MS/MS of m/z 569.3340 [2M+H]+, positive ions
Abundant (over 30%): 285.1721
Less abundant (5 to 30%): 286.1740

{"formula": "C16H20N4O", "precursor_ion": "C32H41N8O2+", "fragments": "285.1721 C16H21N4O+", "instrument": "Bruker timsTOF Pro 2", "collision_energy": "20 eV", "ccs": "236.3"}
